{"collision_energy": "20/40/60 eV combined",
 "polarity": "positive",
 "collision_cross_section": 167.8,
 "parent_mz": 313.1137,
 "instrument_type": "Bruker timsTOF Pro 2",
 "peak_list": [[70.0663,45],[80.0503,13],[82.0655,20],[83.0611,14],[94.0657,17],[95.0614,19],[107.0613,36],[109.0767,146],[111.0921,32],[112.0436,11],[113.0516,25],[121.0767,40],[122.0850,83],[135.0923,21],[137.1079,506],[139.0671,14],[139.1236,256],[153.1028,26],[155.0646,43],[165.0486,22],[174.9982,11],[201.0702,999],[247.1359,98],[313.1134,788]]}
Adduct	[M+H]+
Formula	C13H17FN4O2S
Precursor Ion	C13H18FN4O2S+
Fragments	139.1236 C8H15N2+, 111.0921 C6H11N2+
Smiles	CCc1nn(C)c(CC)c1S(=O)(=O)Nc1ncccc1F
